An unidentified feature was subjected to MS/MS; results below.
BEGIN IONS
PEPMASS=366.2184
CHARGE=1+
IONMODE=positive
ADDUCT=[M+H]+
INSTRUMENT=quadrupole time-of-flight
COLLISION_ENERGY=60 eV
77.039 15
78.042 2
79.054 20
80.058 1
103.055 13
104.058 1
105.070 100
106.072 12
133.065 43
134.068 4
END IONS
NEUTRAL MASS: 365.2103
PRECURSOR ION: C22H28N3O2+
FRAGMENTS: 133.065 C9H9O+, 105.070 C8H9+, 103.055 C8H7+, 79.054 C6H7+, 77.039 C6H5+
DIAGNOSTIC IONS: 77.039 = phenyl
FORMULA: C22H27N3O2
RDBE: 11
GROUPS: amide; benzene ring; pyridine; piperidine
SMILES: Cc1cc(C)cc(C(=O)N2CCCC(C(=O)NC(C)c3ccncc3)C2)c1
